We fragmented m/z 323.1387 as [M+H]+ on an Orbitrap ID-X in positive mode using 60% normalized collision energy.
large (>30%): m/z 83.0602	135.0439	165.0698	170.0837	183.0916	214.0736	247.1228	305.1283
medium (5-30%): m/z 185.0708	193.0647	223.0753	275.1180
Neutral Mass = 322.1317
Candidate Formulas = C19H18N2O3 (-1.0 ppm), C14H19ClN6O (+1.7 ppm), C12H24ClN4O2P (-3.5 ppm), C12H15FN8O2 (+3.8 ppm); 24 CHNOPSFCl formulas within 5 ppm
Formula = C19H18N2O3
Precursor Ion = C19H19N2O3+
Fragments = 305.1283 C19H17N2O2+, 247.1228 C17H15N2+, 214.0736 C12H10N2O2+, 170.0837 C11H10N2+, 165.0698 C13H9+
Smiles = Cn1ccnc1CC(O)(c1ccccc1)c1ccc2c(c1)OCO2
